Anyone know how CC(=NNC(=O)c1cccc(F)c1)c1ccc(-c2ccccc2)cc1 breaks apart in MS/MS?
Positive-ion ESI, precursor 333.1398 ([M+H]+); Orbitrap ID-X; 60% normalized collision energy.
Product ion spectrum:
123.0238 4 C7H4FO+
152.0619 91 C12H8+
153.0697 100 C12H9+
169.0648 7
179.0601 3
181.0761 4
194.0963 19 C14H12N+
